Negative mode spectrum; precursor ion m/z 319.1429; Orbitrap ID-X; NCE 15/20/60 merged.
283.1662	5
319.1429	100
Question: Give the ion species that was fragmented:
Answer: [M+Cl]-
Question: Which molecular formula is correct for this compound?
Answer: C14H24N2O4
Question: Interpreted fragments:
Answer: 283.1662 C14H23N2O4-
Question: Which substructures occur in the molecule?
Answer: amide, alcohol, piperidine
Question: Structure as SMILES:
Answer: CC(O)(CO)CNC(=O)C1CCCN(C(=O)C2CC2)C1
